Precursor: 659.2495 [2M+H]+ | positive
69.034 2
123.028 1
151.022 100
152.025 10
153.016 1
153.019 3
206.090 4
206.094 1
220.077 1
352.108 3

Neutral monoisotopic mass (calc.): 329.1198
So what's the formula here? C17H19N3O2S
Assign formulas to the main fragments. 151.022 C8H7OS+
Name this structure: 3-(1-{4H,5H,6H-cyclopenta[b]thiophene-2-carbonyl}pyrrolidin-2-yl)-5-cyclopropyl-1,2,4-oxadiazole
Deduced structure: O=C(c1cc2c(s1)CCC2)N1CCCC1c1noc(C2CC2)n1
Instrument: Bruker timsTOF Pro 2
Which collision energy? 60 eV
CCS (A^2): 250.7
